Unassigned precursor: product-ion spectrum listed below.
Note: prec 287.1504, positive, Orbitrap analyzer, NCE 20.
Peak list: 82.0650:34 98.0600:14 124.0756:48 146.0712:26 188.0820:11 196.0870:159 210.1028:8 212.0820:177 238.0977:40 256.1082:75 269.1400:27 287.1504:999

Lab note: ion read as [M+H]+, so M = 287.1504 - 1.0073 = 286.1431 Da.
Mass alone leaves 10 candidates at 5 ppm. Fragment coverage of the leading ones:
C7H20ClFN8O -0.5 ppm, 47%
C15H18N4O2 +0.5 ppm, 93%
C12H19FN4O3 -3.5 ppm, 16%
C10H19ClN8 +3.5 ppm, 34%
The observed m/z 210.1028 matches C13H12N3+, which is contained in C15H18N4O2 and absent from C7H20ClFN8O.
C15H18N4O2 accounts for the largest share of fragment intensity and is selected (+0.5 ppm, RDBE 9).
My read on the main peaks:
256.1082 C14H14N3O2+, loss of methylamine (CH5N)
238.0977 C14H12N3O+, loss of CH7NO
212.0820 C12H10N3O+, loss of C3H9NO
196.0870 C12H10N3+, loss of C3H9NO2
124.0756 C7H10NO+, loss of C8H9N3O
Bond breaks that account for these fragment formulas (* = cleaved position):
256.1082 *C(=O)CC1CN(c2ncc3ccccc3n2)CC1O
238.0977 *C(=O)CC1CN(c2ncc3ccccc3n2)CC1*
212.0820 *C1CN(c2ncc3ccccc3n2)CC1O
196.0870 *C1CN(c2ncc3ccccc3n2)CC1*
Record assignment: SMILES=CNC(=O)CC1CN(c2ncc3ccccc3n2)CC1O; formula=C15H18N4O2
